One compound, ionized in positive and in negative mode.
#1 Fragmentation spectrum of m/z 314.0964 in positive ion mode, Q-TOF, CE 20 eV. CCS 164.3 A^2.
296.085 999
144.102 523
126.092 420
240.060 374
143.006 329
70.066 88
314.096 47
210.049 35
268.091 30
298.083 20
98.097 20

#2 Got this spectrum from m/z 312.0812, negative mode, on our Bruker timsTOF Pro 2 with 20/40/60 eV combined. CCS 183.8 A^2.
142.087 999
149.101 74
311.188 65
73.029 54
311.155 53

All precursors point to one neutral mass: 313.0891 from 314.0964 as [M+H]+, 313.0885 from 312.0812 as [M-H]-.
FORMULA: C15H17ClFNO3
FRAGMENTS: from the [M+H]+ precursor, 296.085 C15H16ClFNO2+; 240.060 C12H12ClFNO+; 144.102 C7H14NO2+; 143.006 C7H5ClF+; 126.092 C7H12NO+
SMILES: CC(CN(C(=O)Cc1c(F)cccc1Cl)C1CC1)C(=O)O
